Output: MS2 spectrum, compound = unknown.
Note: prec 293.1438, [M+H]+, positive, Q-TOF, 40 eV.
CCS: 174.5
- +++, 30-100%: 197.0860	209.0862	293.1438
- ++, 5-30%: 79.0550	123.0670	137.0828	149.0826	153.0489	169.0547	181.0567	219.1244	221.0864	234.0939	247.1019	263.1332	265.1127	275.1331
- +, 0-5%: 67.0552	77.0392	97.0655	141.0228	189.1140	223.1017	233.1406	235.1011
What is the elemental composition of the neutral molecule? C14H20N4OS. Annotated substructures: alcohol; aniline nitrogen; thioether; piperidine; pyrrolidine; pyrimidine. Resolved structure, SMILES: OCC1C2CN(c3cc(N4CCSCC4)ncn3)CC12.
